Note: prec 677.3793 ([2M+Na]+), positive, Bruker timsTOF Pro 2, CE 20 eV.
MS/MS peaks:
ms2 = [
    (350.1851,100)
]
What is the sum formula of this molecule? C19H25N3O2.
